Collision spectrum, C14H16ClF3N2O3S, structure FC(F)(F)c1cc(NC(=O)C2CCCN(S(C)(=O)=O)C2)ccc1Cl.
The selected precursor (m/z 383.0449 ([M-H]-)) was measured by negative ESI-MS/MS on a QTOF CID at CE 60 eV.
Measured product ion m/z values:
strong (>30%): 193.999 [C7H4ClF3N-]
medium (5-30%): 120.013 [C3H6NO2S-] 305.068 [C13H13ClF3N2O-]
weak (<5%): 63.963 [O2S-] 77.978 [CH2O2S-] 78.986 [CH3O2S-] 93.998 [CH4NO2S-] 104.989
